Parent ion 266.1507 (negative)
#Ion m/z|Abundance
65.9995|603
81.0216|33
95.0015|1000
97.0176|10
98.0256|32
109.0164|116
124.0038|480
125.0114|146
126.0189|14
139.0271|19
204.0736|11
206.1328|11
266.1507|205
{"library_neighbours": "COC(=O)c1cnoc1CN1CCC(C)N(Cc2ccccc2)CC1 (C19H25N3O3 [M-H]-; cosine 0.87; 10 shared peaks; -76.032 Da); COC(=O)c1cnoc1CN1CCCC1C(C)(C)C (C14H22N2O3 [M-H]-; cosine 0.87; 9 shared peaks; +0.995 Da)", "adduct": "[M-H]-", "neutral_mass": "267.1583", "candidate_formulas": "C13H21N3O3 (-1.2 ppm), C13H24ClF2N (+5.4 ppm), C12H26ClNO3 (-8.0 ppm), C9H17N9O (+8.9 ppm); 10 CHNOPSFCl formulas within 10 ppm", "formula": "C13H21N3O3", "precursor_ion": "C13H20N3O3-", "smiles": "COC(=O)c1cnoc1CN1CCN(C)CC1(C)C", "instrument": "Bruker timsTOF Pro 2", "collision_energy": "40 eV", "ccs": "168.3"}
